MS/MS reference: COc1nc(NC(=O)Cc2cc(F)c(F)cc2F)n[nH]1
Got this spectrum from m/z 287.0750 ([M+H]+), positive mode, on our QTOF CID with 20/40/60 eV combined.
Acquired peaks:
intense (above 30% of base peak):
115.0625 [C3H7N4O+]; 100.0387
moderate (5-30%):
145.0268 [C7H4F3+]
